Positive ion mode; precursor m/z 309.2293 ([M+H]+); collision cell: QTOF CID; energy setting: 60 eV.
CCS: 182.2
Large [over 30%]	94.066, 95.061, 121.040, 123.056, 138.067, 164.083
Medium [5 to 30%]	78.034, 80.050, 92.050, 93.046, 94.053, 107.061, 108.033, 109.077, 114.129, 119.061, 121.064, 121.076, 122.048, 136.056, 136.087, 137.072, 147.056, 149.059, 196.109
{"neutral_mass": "308.2212", "precursor_ion": "C16H29N4O2+", "fragments": "164.083 C8H10N3O+; 121.040 C6H5N2O+; 95.061 C5H7N2+", "formula": "C16H28N4O2", "rdbe": "5", "groups": "methoxy; urea; piperidine; pyrazole", "smiles": "COCCn1nc(C)c(NC(=O)N2CC(C)CC(C)C2)c1C"}
